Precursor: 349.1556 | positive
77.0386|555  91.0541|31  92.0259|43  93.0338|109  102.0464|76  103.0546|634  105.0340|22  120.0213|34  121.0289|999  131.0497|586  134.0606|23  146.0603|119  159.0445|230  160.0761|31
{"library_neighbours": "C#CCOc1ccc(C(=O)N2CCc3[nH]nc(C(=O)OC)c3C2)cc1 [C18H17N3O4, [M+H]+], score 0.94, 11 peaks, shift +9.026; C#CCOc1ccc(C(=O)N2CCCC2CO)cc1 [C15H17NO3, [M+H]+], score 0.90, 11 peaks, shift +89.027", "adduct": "[M+H]+", "candidate_formulas": "C21H20N2O3 (+2.7 ppm), C11H18F6N6 (-4.0 ppm), C10H20N8O6 (-6.5 ppm), C16H18F2N6O (-7.7 ppm); 69 CHNOPSFCl formulas within 10 ppm", "formula": "C21H20N2O3", "fragments": "159.0445 C10H7O2+; 146.0603 C9H8NO+; 131.0497 C9H7O+; 121.0289 C7H5O2+; 103.0546 C8H7+; 102.0464 C8H6+; 93.0338 C6H5O+; 77.0386 C6H5+", "smiles": "C#CCOc1ccc(C(=O)N2CC3CC(C2)c2cccc(=O)n2C3)cc1", "instrument": "Bruker timsTOF Pro 2", "collision_energy": "60 eV", "ccs": "182.6"}
